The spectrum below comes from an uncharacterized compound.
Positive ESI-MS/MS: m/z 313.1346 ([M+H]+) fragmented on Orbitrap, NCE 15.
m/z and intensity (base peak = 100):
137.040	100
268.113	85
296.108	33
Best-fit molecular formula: C18H17FN2O2. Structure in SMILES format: Cc1cc(F)ccc1C(=O)N1Cc2ccccc2CC1C(N)=O.
